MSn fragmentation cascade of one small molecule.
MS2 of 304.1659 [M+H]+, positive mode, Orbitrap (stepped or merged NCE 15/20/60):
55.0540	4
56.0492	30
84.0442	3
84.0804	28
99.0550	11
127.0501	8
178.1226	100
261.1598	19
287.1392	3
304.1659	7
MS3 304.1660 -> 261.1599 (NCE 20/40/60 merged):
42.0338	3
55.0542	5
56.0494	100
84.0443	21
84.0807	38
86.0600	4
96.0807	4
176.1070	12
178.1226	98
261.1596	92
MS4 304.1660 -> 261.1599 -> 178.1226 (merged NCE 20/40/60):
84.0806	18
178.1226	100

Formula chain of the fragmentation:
C16H22N3O3+ -(CHNO)-> C15H21N2O2+ -(C4H5NO)-> C11H16NO+
- Based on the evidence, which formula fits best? C16H21N3O3
- Predicted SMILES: NC(=O)NC1(C(=O)N2CCC(c3ccc(O)cc3)CC2)CC1
